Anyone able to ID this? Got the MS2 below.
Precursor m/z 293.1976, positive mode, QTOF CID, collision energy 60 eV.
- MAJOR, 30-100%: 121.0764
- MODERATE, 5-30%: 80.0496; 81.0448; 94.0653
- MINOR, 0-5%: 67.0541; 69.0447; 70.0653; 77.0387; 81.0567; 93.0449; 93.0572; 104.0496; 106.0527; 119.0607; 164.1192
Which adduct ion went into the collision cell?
[M+H]+
Elemental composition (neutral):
C15H24N4O2
In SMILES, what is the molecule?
O=C(CCN1CCC(c2ccn[nH]2)CC1)N1CCOCC1
